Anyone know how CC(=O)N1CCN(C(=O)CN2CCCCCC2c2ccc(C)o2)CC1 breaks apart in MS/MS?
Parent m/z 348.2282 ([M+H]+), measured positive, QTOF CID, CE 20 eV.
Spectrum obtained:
pico 95.050 intens. 4 = C6H7O+; pico 163.113 intens. 57 = C11H15O+; pico 186.125 intens. 9 = C8H16N3O2+; pico 192.139 intens. 16 = C12H18NO+; pico 252.172 intens. 30 = C13H22N3O2+; pico 266.187 intens. 10 = C14H24N3O2+; pico 330.218 intens. 3 = C19H28N3O2+; pico 348.229 intens. 100 = C19H30N3O3+
CCS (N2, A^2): 181.0
